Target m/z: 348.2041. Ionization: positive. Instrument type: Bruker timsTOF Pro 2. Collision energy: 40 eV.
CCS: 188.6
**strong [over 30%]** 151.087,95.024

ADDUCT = [M+H]+
FORMULA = C17H25N5O3
GROUPS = amide, morpholine, pyrazole
SMILES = CC(C)Cn1cc(C(=O)N2CCOCC2c2nnc(C(C)C)o2)cn1
